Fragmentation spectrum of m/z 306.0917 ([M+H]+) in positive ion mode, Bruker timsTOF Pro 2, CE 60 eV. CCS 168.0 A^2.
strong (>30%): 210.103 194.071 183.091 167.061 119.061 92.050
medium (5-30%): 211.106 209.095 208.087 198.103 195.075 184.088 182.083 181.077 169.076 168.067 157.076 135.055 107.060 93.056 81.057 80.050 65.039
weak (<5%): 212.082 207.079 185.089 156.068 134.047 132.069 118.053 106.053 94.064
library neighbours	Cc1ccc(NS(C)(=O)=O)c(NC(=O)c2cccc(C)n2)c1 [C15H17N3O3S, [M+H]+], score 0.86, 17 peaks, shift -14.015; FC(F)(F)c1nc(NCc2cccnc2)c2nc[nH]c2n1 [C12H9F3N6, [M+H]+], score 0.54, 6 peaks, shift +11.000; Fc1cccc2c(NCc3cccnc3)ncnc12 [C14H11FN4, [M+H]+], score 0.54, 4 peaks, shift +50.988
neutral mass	305.0834
formula	C14H15N3O3S
fragments	210.103 C13H12N3+, 208.087 C13H10N3+, 194.071 C12H8N3+, 184.088 C11H10N3+, 183.091 C12H11N2+, 167.061 C11H7N2+, 119.061 C7H7N2+, 92.050 C6H6N+
groups	amide; aniline nitrogen; sulfonamide; benzene ring; pyridine
smiles	Cc1cccc(C(=O)Nc2ccccc2NS(C)(=O)=O)n1
